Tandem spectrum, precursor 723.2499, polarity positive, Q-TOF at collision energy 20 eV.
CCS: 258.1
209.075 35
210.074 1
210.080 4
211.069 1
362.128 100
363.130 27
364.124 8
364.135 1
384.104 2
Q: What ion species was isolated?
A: [2M+H]+
Q: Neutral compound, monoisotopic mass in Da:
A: 361.1209
Q: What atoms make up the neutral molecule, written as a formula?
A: C16H19N5O3S
Q: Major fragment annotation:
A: 209.075 C10H13N2OS+
Q: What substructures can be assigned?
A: amide, tertiary amine, pyrrolidine, thiophene
Q: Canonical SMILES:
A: NC(=O)c1csc(CN2CCCC2c2nc(C(=O)NC3CC3)no2)c1
